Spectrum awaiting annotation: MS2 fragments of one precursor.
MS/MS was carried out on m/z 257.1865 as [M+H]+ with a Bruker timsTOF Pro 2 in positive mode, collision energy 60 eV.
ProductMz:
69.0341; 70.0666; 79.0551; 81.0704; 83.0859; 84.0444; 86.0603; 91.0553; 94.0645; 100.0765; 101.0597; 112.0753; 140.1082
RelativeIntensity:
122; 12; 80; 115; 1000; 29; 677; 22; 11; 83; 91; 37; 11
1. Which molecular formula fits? C13H24N2O3
2. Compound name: methyl 4-{[cyclohexyl(methyl)carbamoyl]amino}butanoate
3. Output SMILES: COC(=O)CCCNC(=O)N(C)C1CCCCC1
